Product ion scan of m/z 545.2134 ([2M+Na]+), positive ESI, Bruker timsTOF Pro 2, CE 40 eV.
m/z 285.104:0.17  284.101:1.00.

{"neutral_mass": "261.1113", "formula": "C13H15N3O3", "fragments": "284.101 C13H15N3NaO3+"}
